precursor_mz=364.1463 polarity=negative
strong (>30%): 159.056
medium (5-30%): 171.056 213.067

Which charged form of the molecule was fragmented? [M-H]-
Possible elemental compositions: C21H20FN3O2 (-1.0 ppm), C24H19N3O (+2.1 ppm), C21H23N3OS (-7.1 ppm); 67 CHNOPSFCl formulas within 10 ppm
Predicted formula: C21H20FN3O2
PRECURSOR_FORMULA: C21H19FN3O2-
Fragment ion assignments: 213.067 C12H9N2O2-, 171.056 C10H7N2O-, 159.056 C9H7N2O-
Which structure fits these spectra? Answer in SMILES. O=C(CCCc1nc2ccccc2c(=O)[nH]1)N1CCc2c(F)cccc2C1
MS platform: Bruker timsTOF Pro 2
Collision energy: 40 eV
Collision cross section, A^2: 186.4
